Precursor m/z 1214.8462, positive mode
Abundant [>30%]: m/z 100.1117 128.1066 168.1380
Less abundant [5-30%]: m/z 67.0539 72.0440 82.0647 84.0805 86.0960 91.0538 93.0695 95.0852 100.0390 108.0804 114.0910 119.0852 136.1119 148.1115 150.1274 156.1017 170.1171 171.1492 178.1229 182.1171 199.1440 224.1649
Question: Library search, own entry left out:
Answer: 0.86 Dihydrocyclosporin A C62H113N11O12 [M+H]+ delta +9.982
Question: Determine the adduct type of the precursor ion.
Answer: [M+H]+
Question: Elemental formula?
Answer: C63H111N11O12
Question: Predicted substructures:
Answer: lactam, alcohol
Question: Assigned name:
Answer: Voclosporin
Question: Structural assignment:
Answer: C=CC=CCC(C)C(O)C1C(=O)NC(CC)C(=O)N(C)CC(=O)N(C)C(CC(C)C)C(=O)NC(C(C)C)C(=O)N(C)C(CC(C)C)C(=O)NC(C)C(=O)NC(C)C(=O)N(C)C(CC(C)C)C(=O)N(C)C(CC(C)C)C(=O)N(C)C(C(C)C)C(=O)N1C
Question: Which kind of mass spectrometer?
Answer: Orbitrap ID-X
Question: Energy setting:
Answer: 60% (normalized)
